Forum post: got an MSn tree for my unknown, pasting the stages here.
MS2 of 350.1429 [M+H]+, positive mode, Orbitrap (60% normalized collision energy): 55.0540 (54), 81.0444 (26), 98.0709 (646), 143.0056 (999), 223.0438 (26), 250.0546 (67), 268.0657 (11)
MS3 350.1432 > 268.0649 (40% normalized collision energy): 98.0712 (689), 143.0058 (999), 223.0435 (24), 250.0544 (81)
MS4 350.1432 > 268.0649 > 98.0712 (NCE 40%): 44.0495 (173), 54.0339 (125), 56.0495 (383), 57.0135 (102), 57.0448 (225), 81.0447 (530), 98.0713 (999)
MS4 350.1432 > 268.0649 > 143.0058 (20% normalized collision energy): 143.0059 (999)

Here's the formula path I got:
C18H22ClFN3O+ -(C6H10)-> C12H12ClFN3O+ -(C8H4ClFO)-> C4H8N3+
C18H22ClFN3O+ -(C6H10)-> C12H12ClFN3O+ -(C5H7N3O)-> C7H5ClF+
FORMULA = C18H21ClFN3O
SMILES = Cc1cc(NC(=O)Cc2ccc(F)c(Cl)c2)n(C2CCCCC2)n1
